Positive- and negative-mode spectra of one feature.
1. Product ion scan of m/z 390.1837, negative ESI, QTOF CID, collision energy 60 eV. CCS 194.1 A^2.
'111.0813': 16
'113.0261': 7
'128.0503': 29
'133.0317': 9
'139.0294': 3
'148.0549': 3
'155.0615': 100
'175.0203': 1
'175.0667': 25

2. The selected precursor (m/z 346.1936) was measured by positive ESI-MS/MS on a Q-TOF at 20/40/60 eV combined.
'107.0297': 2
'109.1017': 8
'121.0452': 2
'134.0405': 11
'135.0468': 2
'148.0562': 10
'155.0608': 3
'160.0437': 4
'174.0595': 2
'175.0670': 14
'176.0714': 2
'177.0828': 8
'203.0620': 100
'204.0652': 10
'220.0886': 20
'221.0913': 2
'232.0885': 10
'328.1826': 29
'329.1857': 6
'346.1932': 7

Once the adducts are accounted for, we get 345.1855 from 390.1837 as [M+HCOO]-, 345.1863 from 346.1936 as [M+H]+.
1. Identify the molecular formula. C19H24FN3O2
2. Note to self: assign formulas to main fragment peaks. from the [M+HCOO]- precursor, 175.0667 C10H8FN2-; 155.0615 C10H7N2-; 139.0294 C9H3N2-; 111.0813 C7H11O-
3. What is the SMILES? Cn1cc(-c2ccc(F)c(C(=O)NCC3(C)CCCCC3O)c2)cn1
